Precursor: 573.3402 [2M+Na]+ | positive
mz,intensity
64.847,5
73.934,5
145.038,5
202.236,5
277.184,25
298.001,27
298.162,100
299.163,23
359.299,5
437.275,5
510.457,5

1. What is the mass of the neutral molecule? 275.1746
2. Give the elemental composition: C14H21N5O
3. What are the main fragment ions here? 298.162 C14H21N5NaO+; 145.038 C6H6N2NaO+
4. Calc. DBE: 7
5. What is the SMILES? CCc1cc(N2CCC3C(C2)NC(=O)N3C)nc(C)n1
6. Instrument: Bruker timsTOF Pro 2
7. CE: 40 eV
8. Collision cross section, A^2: 226.0
